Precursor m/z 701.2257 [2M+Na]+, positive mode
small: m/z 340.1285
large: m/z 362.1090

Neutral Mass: 339.1195
Formula: C16H16F3N3O2
Instrument: Bruker timsTOF Pro 2
Collision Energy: 20 eV
